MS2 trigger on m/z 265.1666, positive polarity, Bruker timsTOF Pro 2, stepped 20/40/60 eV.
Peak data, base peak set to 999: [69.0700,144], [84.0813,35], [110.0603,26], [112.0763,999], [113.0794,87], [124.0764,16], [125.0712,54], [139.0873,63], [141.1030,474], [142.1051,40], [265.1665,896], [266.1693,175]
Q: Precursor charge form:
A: [M+H]+
Q: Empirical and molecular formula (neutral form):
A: C13H20N4O2
Q: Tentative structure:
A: Cn1nc(O)c2c1CN(CCC1CCNC1=O)CC2
